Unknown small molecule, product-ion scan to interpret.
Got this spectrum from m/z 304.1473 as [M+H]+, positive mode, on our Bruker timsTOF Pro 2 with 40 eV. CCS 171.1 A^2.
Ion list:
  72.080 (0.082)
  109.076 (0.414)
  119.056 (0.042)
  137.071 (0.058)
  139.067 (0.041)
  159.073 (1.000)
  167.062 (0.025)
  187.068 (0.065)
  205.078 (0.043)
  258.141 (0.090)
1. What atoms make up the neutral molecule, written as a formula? C13H19F2N3O3
2. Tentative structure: Cc1nn(C(F)F)c(C)c1CC(=O)NC(C(=O)O)C(C)C
